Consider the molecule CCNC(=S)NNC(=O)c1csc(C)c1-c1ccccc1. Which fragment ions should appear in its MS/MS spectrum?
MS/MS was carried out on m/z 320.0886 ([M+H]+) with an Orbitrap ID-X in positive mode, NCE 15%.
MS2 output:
<mz>175.058 201.037 233.074 275.031 320.089</mz>
<abundance>5 90 100 14 3</abundance>
<annotation>"C11H11S+" "C12H9OS+" "C12H13N2OS+" "C13H11N2OS2+" "C15H18N3OS2+"</annotation>
